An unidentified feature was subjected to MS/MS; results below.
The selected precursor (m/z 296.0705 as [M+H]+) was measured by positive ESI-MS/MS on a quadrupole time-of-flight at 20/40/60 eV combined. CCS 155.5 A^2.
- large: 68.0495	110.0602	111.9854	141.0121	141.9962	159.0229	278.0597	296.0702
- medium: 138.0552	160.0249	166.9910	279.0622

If [M+H]+ is correct, the neutral compound is 296.0705 - 1.0073 = 295.0632 Da.
Formula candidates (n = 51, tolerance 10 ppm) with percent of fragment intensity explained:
C12H13N3O4S +1.9 ppm, 95%
C9H14FN3O5S -2.0 ppm, 94%
C7H8F3N7O3 -2.9 ppm, 84%
C8H12F2N5O3P -4.6 ppm, 92%
C7H14ClN7O2S +4.8 ppm, 95%
Parsimony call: C12H13N3O4S (+1.9 ppm, RDBE 8) beats C7H14ClN7O2S, which covers the fragments equally but needs more heteroatom kinds.
Fragment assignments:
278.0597 C12H12N3O3S+, loss of water (H2O)
159.0229 C5H7N2O2S+, loss of C7H7NO2
141.9962 C5H4NO2S+, loss of C7H10N2O2
141.0121 C5H5N2OS+, loss of C7H9NO3
111.9854 C4H2NOS+, loss of C8H12N2O3
110.0602 C6H8NO+, loss of C6H6N2O3S
68.0495 C4H6N+, loss of C8H8N2O4S
Substructure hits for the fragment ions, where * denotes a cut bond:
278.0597 *C(=O)c1csc(CNC(=O)Cc2c(C)noc2C)n1
159.0229 *NCc1nc(C(=O)O)cs1
141.9962 *Cc1nc(C(=O)O)cs1
111.9854 *C(=O)c1csc(*)n1
Confirmed: Cc1noc(C)c1CC(=O)NCc1nc(C(=O)O)cs1 (C12H13N3O4S).
